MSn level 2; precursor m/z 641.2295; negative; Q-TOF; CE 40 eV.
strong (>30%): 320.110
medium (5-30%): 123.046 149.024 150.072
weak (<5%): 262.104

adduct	[2M-H]-
formula	C17H17F2NO3
fragments	320.110 C17H16F2NO3-; 150.072 C9H9FN-; 149.024 C8H5O3-
smiles	CC(CNC(=O)COc1ccccc1O)c1ccc(F)cc1F
name	N-[2-(2,4-difluorophenyl)propyl]-2-(2-hydroxyphenoxy)acetamide
